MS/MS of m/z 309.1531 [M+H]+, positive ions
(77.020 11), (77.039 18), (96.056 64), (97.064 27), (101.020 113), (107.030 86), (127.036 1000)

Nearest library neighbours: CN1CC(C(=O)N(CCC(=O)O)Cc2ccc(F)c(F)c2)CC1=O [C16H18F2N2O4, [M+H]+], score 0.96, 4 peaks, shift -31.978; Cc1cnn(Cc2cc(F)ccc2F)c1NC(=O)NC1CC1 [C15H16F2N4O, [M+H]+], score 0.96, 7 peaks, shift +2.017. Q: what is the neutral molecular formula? C15H18F2N4O. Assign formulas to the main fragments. 127.036 C7H5F2+, 107.030 C7H4F+, 96.056 C4H6N3+. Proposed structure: c1cc(F)c(Cn2ncc(C)c2NC(=O)NC(C)C)cc1F. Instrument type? Bruker timsTOF Pro 2. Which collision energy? 60 eV. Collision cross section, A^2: 172.3.
